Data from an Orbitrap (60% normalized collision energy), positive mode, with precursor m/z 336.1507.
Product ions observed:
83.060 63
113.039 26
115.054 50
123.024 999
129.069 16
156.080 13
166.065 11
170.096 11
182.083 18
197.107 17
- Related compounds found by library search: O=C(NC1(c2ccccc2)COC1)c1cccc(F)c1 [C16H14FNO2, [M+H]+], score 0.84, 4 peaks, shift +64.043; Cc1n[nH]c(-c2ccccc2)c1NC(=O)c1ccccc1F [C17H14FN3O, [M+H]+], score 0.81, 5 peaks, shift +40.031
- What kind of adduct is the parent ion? [M+H]+
- Candidate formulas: C20H18FN3O (+0.1 ppm), C10H16F3N9O (+1.3 ppm), C11H24ClF2N3O4 (+3.2 ppm), C23H17N3 (+3.5 ppm); 23 CHNOPSFCl formulas within 5 ppm
- Formula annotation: C20H18FN3O
- Which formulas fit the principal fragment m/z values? 123.024 C7H4FO+; 115.054 C9H7+; 83.060 C4H7N2+
- Structural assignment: Cn1cc(C2CN(C(=O)c3ccccc3F)Cc3ccccc32)cn1
